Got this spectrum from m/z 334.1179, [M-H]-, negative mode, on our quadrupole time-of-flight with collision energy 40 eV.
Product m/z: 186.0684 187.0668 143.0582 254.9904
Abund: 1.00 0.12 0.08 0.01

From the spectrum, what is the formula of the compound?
C19H17N3O3
Note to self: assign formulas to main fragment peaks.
186.0684 C10H8N3O-
Precursor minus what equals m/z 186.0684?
C9H8O2
Resolved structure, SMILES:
O=C(NCC(C(=O)O)c1ccccc1)c1ccc(-n2cccn2)cc1
